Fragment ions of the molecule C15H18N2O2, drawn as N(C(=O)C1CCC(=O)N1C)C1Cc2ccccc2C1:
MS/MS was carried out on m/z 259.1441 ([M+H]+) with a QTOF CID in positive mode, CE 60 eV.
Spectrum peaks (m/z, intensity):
Faint (below 5%)	89.040 [C7H5+]
Moderate (5-30%)	70.066 [C4H8N+]
Intense (above 30% of base peak)	91.055 [C7H7+], 98.061 [C5H8NO+], 115.055 [C9H7+], 117.070 [C9H9+]
